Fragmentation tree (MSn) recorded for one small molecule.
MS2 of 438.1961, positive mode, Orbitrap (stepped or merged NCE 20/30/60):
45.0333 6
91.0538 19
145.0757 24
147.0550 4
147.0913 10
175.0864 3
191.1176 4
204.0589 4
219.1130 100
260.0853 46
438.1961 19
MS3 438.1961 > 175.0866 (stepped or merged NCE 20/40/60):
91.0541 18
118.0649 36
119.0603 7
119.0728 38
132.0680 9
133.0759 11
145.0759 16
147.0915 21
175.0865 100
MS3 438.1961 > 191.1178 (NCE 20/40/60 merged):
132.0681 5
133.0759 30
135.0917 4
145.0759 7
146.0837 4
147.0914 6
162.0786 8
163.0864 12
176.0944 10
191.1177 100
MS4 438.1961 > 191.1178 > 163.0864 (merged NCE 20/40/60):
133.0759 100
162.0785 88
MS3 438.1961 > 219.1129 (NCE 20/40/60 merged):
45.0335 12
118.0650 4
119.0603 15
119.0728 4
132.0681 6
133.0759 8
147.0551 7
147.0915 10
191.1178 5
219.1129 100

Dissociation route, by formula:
C23H28N5O2S+ -(C13H17N3OS)-> C10H11N2O+
C23H28N5O2S+ -(C12H13N3OS)-> C11H15N2O+ -(C2H4)-> C9H11N2O+
C23H28N5O2S+ -(C11H13N3S)-> C12H15N2O2+
Selected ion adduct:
[M+H]+
What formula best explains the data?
C23H27N5O2S
Compound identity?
2-[(5-benzyl-4-ethyl-4H-1,2,4-triazol-3-yl)sulfanyl]-N-[2-(4-morpholinyl)phenyl]acetamide
Which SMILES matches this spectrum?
O=C(CSc1nnc(Cc2ccccc2)n1CC)Nc1ccccc1N1CCOCC1
